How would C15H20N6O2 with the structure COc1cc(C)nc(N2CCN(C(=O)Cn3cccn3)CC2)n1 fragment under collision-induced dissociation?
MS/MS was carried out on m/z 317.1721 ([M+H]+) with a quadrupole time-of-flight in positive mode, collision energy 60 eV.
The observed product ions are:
81.045 (100%) C4H5N2+ | 83.060 (16%) C4H7N2+ | 84.045 (10%) C4H6NO+ | 95.060 (6%) C5H7N2+ | 109.077 (7%) C6H9N2+ | 123.056 (28%) C6H7N2O+ | 150.067 (9%) C7H8N3O+ | 151.074 (9%) | 152.081 (11%) C7H10N3O+ | 164.083 (7%) C8H10N3O+ | 166.098 (32%) C8H12N3O+ | 192.114 (6%) C10H14N3O+
Collision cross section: 164.8
